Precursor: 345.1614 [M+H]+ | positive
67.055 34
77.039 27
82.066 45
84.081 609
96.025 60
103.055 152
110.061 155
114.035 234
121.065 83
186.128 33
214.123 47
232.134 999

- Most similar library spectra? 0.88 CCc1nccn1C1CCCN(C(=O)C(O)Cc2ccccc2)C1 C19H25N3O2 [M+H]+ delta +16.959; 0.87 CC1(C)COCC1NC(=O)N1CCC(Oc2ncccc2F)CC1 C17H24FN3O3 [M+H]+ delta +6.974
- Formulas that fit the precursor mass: C13H29ClN2O4S (+1.4 ppm), C19H21FN2O3 (+1.5 ppm), C19H24N2O2S (-5.0 ppm), C17H20F4N2O (+8.6 ppm); 63 CHNOPSFCl formulas within 10 ppm
- Which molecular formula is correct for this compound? C19H21FN2O3
- Putative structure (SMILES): O=C(C(O)Cc1ccccc1)N1CCC(Oc2ncccc2F)CC1
- Which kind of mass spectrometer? Bruker timsTOF Pro 2
- Collision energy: 20/40/60 eV combined
- CCS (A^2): 181.8
